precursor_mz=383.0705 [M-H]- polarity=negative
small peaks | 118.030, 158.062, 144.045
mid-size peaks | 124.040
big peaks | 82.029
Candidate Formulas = C13H15F3N2O8 (-0.7 ppm), C16H17FN2O6S (-3.5 ppm), C9H19F3N4O5S2 (+7.5 ppm); 195 CHNOPSFCl formulas within 10 ppm
Formula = C16H17FN2O6S
Fragments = 124.040 C6H6NO2-, 82.029 C4H4NO-
Smiles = O=C(O)C1CS(=O)(=O)CCN1C(=O)C1CC(=O)N(c2ccccc2F)C1
Instrument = Bruker timsTOF Pro 2
Collision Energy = 60 eV
Ccs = 187.7
